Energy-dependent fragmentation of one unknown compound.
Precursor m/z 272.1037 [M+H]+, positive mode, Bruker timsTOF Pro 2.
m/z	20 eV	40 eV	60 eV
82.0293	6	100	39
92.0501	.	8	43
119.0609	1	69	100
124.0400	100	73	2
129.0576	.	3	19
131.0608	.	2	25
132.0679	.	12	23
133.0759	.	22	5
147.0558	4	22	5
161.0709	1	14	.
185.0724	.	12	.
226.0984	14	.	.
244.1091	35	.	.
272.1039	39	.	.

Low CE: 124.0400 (C6H6NO2+) most intense. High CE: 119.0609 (C7H7N2+) most intense.
Fragments: 244.1091 C13H14N3O2+; 226.0984 C13H12N3O+; 185.0724 C11H9N2O+; 147.0558 C8H7N2O+; 133.0759 C8H9N2+; 132.0679 C8H8N2+; 131.0608 C8H7N2+; 124.0400 C6H6NO2+
Formula: C14H13N3O3
Name: 4-(3,5-dimethyl-1,2-oxazole-4-carbonyl)-1,2,3,4-tetrahydroquinoxalin-2-one
Smiles: Cc1noc(C)c1C(=O)N1CC(=O)Nc2ccccc21
